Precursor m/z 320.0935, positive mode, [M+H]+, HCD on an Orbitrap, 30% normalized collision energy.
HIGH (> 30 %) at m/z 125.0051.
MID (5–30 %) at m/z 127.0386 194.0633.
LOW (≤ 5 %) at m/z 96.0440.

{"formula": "C16H17NO4S", "smiles": "Cc1cc(OC2CCN(C(=O)c3ccc(C)s3)C2)cc(=O)o1"}
